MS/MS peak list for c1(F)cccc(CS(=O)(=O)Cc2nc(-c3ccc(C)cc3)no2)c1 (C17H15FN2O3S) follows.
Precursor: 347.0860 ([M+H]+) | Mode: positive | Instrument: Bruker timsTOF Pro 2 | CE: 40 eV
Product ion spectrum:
m/z          I            Annotation
83.0291      8
91.0546      21           C7H7+
106.0652     8
109.0454     100          C7H6F+
123.0609     5
133.0765     99           C8H9N2+
CCS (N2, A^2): 172.2
